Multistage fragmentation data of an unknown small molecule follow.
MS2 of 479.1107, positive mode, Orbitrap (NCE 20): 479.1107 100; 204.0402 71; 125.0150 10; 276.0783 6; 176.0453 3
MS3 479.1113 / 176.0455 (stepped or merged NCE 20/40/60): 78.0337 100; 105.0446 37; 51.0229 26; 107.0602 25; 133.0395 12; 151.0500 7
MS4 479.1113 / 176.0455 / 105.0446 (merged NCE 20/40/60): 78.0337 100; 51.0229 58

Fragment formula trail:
C24H20ClN4O5+, minus C16H14ClNO3 gives C8H6N3O2+
- Ion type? [M+H]+
- Neutral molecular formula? C24H19ClN4O5
- What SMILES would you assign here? O=C(Cn1c(=O)n(Cc2ccc(Cl)cc2)c(=O)c2ncccc21)Nc1ccc2c(c1)OCCO2
